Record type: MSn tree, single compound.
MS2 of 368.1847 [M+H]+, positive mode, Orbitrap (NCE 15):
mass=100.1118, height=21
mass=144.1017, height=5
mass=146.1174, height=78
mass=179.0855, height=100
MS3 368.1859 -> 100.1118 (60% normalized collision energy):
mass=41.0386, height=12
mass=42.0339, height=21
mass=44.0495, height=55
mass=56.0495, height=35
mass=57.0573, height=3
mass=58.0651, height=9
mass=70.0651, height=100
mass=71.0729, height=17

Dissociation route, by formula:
C22H26NO4+ -(C16H12O4)-> C6H14N+
FORMULA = C22H25NO4
NAME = Fmoc-N-Me-Ile-OH
SMILES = CCC(C)C(C(=O)O)N(C)C(=O)OCC1c2ccccc2-c2ccccc21
